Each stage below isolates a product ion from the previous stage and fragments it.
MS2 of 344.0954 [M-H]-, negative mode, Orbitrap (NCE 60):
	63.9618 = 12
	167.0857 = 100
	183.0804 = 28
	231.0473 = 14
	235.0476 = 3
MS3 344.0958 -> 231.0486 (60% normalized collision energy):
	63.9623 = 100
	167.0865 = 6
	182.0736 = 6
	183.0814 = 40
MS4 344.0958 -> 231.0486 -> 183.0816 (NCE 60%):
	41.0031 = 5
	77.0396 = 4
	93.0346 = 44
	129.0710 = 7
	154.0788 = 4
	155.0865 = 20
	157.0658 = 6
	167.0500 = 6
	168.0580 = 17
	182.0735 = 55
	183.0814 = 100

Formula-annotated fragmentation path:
C18H18NO4S- -(C5H7NO2)-> C13H11O2S- -(OS)-> C13H11O-
- Proposed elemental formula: C18H19NO4S
- What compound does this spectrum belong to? ((4'-methyl-[1,1'-biphenyl]-4-yl)sulfonyl)proline
- Top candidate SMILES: Cc1ccc(-c2ccc(S(=O)(=O)N3CCCC3C(=O)O)cc2)cc1
